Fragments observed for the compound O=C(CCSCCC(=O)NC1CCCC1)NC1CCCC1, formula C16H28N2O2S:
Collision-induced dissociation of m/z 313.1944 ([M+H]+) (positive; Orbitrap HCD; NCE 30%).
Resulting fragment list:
mass/charge  int  Annotation
55.0179  120  C3H3O+
86.0964  403  C5H12N+
140.1070  999  C8H14NO+
143.0162  220  C6H7O2S+
174.0949  429  C8H16NOS+
227.1215  197  C11H19N2OS+
228.1054  760  C11H18NO2S+
313.1945  97  C16H29N2O2S+
